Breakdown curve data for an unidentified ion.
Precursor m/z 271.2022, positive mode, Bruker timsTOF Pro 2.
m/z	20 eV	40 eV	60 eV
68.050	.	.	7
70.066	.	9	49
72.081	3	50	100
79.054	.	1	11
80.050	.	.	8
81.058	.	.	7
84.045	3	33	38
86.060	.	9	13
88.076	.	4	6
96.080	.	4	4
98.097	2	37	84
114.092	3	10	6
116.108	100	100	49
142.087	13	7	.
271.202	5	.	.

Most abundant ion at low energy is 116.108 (C6H14NO+); at high energy it is 72.081 (C4H10N+).
{"adduct": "[M+H]+", "fragments": "142.087 C7H12NO2+, 116.108 C6H14NO+, 114.092 C6H12NO+, 98.097 C6H12N+, 86.060 C4H8NO+, 84.045 C4H6NO+, 79.054 C6H7+, 72.081 C4H10N+", "formula": "C14H26N2O3", "smiles": "CC(C)OC1CC(NC(=O)N2CCCOC(C)C2)C1"}
